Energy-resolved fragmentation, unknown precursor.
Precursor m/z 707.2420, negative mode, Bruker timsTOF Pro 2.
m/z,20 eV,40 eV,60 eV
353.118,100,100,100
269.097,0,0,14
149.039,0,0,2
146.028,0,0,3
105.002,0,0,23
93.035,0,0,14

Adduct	[2M-H]-
Fragments	269.097 C12H17N2O3S-, 105.002 C3H5O2S-, 93.035 C6H5O-
Formula	C16H22N2O5S
Smiles	C1CN(CCOc2cccc(C(=O)O)c2)CCN1S(=O)(=O)C1CC1
